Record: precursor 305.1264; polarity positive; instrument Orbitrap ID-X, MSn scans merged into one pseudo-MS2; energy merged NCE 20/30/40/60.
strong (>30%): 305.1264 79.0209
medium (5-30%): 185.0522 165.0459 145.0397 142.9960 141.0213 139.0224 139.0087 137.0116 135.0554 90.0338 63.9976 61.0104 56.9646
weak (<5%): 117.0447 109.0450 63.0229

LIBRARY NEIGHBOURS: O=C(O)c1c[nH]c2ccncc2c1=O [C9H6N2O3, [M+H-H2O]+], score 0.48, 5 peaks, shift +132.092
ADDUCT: [M+Na]+
NEUTRAL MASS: 282.1368
FORMULA: C17H18N2O2
CLASS: Benzenoids > Benzene and substituted derivatives > Diphenylmethanes
NAME: 4',4''-Methylenebis(acetanilide)
SMILES: CC(=O)Nc1ccc(Cc2ccc(NC(C)=O)cc2)cc1
